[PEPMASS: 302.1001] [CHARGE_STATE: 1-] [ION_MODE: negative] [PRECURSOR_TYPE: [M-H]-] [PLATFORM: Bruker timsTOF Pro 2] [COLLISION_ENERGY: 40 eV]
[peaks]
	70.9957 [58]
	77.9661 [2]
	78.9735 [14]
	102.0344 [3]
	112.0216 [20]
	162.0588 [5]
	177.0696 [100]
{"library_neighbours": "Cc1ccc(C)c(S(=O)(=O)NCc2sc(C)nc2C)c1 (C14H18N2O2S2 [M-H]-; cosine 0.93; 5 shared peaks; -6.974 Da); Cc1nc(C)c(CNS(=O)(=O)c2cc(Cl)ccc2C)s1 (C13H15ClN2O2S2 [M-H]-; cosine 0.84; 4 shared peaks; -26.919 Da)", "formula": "C12H21N3O2S2", "fragments": "177.0696 C6H13N2O2S-, 162.0588 C6H12NO2S-, 112.0216 C5H6NS-, 78.9735 HNO2S-", "rdbe": "4", "groups": "sulfonamide; piperidine; thiazole", "smiles": "Cc1nc(C)c(CNS(=O)(=O)N2CCC(C)CC2)s1", "name": "N-[(2,4-dimethyl-1,3-thiazol-5-yl)methyl]-4-methylpiperidine-1-sulfonamide"}
